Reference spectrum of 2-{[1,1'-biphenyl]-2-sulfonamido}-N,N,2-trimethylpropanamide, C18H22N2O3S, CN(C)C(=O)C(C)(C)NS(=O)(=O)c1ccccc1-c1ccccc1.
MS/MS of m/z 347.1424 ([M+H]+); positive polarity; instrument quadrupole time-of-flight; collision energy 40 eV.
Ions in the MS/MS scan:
pk 86.097 13 <C5H12N+> / pk 114.092 6 <C6H12NO+> / pk 152.063 15 <C12H8+> / pk 153.070 100 <C12H9+> / pk 161.043 3 / pk 168.058 22 / pk 171.027 4 <C11H7S+> / pk 184.052 4 / pk 199.021 6 <C12H7OS+> / pk 200.030 21 <C12H8OS+> / pk 217.032 88 <C12H9O2S+>
Ion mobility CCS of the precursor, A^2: 174.0
